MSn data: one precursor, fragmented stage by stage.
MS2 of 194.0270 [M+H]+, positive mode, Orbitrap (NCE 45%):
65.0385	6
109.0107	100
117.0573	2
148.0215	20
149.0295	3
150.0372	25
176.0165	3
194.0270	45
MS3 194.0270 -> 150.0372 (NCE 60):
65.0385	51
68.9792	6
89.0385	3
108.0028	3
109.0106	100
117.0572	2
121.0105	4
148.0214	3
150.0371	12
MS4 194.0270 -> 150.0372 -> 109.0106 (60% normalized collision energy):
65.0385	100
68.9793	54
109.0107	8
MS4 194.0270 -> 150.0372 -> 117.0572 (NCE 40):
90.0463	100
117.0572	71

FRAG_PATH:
C9H8NO2S+ -(CO2)-> C8H8NS+ -(C2H3N)-> C6H5S+
C9H8NO2S+ -(CO2)-> C8H8NS+ -(HS)-> C8H7N+
Question: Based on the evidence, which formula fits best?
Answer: C9H7NO2S
Question: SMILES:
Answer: Cc1nc2ccc(C(=O)O)cc2s1
